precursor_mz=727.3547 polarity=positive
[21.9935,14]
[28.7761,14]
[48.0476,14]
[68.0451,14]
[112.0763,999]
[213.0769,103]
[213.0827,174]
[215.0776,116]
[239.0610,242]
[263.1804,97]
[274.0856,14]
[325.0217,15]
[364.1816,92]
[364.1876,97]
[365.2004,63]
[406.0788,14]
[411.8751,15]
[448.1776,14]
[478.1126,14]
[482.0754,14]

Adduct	[2M+H]+
Formula	C17H25N5O2S
Name	N1-({bicyclo[2.2.1]heptan-2-yl}methyl)-N4-(1,3,4-thiadiazol-2-yl)piperidine-1,4-dicarboxamide
Smiles	O=C(Nc1nncs1)C1CCN(C(=O)NCC2CC3CCC2C3)CC1
Instrument	Bruker timsTOF Pro 2
Collision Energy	60 eV
Ccs	270.5
